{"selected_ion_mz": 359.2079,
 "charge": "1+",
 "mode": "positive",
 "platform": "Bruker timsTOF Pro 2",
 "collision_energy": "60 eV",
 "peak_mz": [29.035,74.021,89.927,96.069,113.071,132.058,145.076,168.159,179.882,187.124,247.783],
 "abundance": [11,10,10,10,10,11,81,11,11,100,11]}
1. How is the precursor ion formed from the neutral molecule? [M+H]+
2. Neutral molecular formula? C19H26N4O3
3. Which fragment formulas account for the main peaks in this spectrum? 145.076 C9H9N2+, 96.069 C5H8N2+
4. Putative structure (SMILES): CCc1noc(C)c1CN1CCC(Oc2ccnc(CNC(C)=O)c2)C1
